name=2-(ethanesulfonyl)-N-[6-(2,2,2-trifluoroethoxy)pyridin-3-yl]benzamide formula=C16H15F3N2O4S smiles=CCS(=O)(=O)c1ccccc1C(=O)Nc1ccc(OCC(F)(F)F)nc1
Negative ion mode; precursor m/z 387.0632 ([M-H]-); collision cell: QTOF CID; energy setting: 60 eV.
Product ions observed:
Big peaks [30-100%] at m/z 108.033 [C5H4N2O-].
Mid-size peaks [5-30%] at m/z 195.012 [C9H7O3S-]	135.020 [C6H3N2O2-]	103.055.
Small peaks [0-5%] at m/z 210.044	147.045	141.002 [C6H5O2S-]	131.050	107.025 [C5H3N2O-]	93.002 [C2H5O2S-]	77.040 [C6H5-].
